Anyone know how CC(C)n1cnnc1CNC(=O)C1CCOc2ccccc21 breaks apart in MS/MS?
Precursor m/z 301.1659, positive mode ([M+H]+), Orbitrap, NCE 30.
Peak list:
70.0396 Th / 4 [C2H4N3+]
99.0661 Th / 99 [C3H7N4+]
124.0865 Th / 4 [C6H10N3+]
133.0644 Th / 73 [C9H9O+]
141.1131 Th / 100 [C6H13N4+]
241.1085 Th / 3 [C13H13N4O+]
259.1191 Th / 13 [C13H15N4O2+]
301.1661 Th / 8 [C16H21N4O2+]
